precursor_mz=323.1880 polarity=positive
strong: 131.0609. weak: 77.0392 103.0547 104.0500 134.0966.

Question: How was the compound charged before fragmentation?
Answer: [M+H]+
Question: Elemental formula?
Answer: C19H22N4O
Question: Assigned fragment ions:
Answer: 131.0609 C8H7N2+, 77.0392 C6H5+
Question: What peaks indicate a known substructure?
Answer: 77.0392 = phenyl
Question: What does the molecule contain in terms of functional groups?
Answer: amide, tertiary amine, benzene ring, pyrazole
Question: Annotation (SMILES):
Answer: CCc1ccccc1NC(=O)CN(C)Cc1ccc2cn[nH]c2c1
Question: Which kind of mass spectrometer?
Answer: Bruker timsTOF Pro 2
Question: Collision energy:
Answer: 40 eV
